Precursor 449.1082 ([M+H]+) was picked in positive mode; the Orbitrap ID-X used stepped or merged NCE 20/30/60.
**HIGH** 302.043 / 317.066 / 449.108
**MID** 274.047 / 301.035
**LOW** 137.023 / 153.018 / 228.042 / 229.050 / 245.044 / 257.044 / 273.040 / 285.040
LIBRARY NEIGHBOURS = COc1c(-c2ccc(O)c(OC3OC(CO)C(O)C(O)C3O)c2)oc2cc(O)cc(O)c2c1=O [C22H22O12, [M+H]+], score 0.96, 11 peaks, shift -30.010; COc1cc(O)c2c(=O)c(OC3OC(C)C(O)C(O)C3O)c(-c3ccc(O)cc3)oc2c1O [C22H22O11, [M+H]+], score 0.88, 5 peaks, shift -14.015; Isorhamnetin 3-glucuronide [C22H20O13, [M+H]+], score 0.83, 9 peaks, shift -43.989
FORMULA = C21H20O11
PRECURSOR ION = C21H21O11+
CLASS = Phenylpropanoids and polyketides > Flavonoids > Flavonoid glycosides
NP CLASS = Shikimates and Phenylpropanoids > Flavonoids
GROUPS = phenol, alcohol, methoxy, glycoside, benzene ring
NAME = Quercetin 3-methyl ether 3'-xyloside
SMILES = COc1c(-c2ccc(O)c(OC3OCC(O)C(O)C3O)c2)oc2cc(O)cc(O)c2c1=O
